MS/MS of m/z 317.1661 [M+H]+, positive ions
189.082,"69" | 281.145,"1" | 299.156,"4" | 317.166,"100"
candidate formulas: C18H21FN2O2 (+0.4 ppm), C11H21FN8S (-1.8 ppm), C9H24N4O8 (-1.9 ppm), C13H24F4N2S (-2.6 ppm), C13H21F5N2O (+4.5 ppm); 17 CHNOPSFCl formulas within 5 ppm
formula: C18H21FN2O2
class: Isoindoles and derivatives / Isoindoles
groups: alcohol; benzene ring; imidazole; aryl fluoride
smiles: n12cncc1-c1cccc(F)c1C2CC(O)C1CCC(O)CC1
instrument: Orbitrap ID-X
collision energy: NCE 20
